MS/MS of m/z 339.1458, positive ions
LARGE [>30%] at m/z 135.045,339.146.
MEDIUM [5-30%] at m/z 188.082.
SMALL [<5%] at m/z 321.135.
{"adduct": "[M+H]+", "candidate_formulas": "C12H24Cl2N6O (-1.0 ppm), C18H18N4O3 (+1.9 ppm), C15H25ClF2N2S (-2.9 ppm); 54 CHNOPSFCl formulas within 10 ppm", "formula": "C18H18N4O3", "fragments": "321.135 C18H17N4O2+, 188.082 C10H10N3O+, 135.045 C8H7O2+", "diagnostic_ions": "135.045 = methylenedioxybenzyl or methoxybenzoyl", "smiles": "COc1ccc(-c2nc(CNC(=O)c3ccccc3OC)n[nH]2)cc1", "instrument": "Bruker timsTOF Pro 2", "collision_energy": "20 eV", "ccs": "185.3"}
